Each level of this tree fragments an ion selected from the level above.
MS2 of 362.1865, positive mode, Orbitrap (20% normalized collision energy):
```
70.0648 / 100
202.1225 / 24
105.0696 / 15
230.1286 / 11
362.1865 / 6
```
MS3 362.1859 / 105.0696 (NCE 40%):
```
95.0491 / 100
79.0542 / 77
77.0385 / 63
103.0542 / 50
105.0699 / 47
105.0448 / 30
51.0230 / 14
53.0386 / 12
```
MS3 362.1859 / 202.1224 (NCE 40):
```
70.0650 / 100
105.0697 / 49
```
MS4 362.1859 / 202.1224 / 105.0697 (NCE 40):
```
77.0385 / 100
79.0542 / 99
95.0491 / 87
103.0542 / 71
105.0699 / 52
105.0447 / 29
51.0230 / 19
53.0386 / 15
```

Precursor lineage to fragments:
C22H24N3O2+, minus C14H15N3O2 gives C8H9+
C22H24N3O2+, minus C9H8N2O gives C13H16NO+, minus C5H7NO gives C8H9+
Q: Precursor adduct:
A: [M+H]+
Q: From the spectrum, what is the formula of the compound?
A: C22H23N3O2
Q: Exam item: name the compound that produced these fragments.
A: 1-{2-[3-(3-METHYLPHENYL)-1,2,4-OXADIAZOL-5-YL]PYRROLIDIN-1-YL}-2-PHENYLPROPAN-1-ONE
Q: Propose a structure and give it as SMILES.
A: Cc1cccc(-c2noc(C3CCCN3C(=O)C(C)c3ccccc3)n2)c1
